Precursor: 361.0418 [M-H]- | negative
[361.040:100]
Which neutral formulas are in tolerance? C15H8F6N2O2 (+0.2 ppm), C10H18Cl2FN4O3P (+3.6 ppm), C11H15F4N2O3PS (+3.8 ppm); 80 CHNOPSFCl formulas within 5 ppm
Empirical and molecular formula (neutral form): C15H8F6N2O2
MS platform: Orbitrap ID-X
Collision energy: 20% (normalized)
